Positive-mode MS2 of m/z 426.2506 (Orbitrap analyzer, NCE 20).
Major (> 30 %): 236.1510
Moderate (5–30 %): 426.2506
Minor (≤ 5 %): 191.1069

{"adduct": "[M+H]+", "neutral_mass": "425.2427", "formula": "C23H31N5O3", "smiles": "COc1ccccc1CC(C)CC(=O)N1CCN(c2nnc(C)c(C)c2C(N)=O)CC1"}
